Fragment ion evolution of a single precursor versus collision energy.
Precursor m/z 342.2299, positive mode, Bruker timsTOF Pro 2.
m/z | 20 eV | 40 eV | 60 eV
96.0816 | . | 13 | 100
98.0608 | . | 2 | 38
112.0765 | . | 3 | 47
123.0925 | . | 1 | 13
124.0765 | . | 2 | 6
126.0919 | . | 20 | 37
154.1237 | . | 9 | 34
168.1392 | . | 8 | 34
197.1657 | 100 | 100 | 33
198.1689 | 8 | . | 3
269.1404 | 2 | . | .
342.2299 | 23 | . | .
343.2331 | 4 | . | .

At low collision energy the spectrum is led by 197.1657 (C11H21N2O+); at high energy, 96.0816 (C6H10N+) takes over.
State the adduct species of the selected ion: [M+H]+
Main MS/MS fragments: 197.1657 C11H21N2O+, 168.1392 C10H18NO+, 154.1237 C9H16NO+, 126.0919 C7H12NO+, 123.0925 C7H11N2+, 112.0765 C6H10NO+, 98.0608 C5H8NO+, 96.0816 C6H10N+
Formula: C19H27N5O
Which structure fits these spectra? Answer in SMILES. CC(C)CNC(=O)C1CCN(Cc2nncn2-c2ccccc2)CC1
